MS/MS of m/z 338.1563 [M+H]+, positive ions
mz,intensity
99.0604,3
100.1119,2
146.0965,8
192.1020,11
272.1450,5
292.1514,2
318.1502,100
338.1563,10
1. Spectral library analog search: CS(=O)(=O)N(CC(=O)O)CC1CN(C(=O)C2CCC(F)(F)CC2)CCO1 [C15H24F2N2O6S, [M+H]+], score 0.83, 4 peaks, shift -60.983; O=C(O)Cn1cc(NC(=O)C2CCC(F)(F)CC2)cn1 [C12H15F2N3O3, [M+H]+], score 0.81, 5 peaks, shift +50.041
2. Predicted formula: C18H21F2NO3
3. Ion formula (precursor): C18H22F2NO3+
4. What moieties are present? carboxylic acid, amide, benzene ring, pyrrolidine
5. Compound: 1-(4,4-difluorocyclohexanecarbonyl)-3-phenylpyrrolidine-3-carboxylic acid
6. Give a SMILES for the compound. O=C(C1CCC(F)(F)CC1)N1CCC(C(=O)O)(c2ccccc2)C1
7. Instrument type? Orbitrap ID-X
8. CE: 20% (normalized)
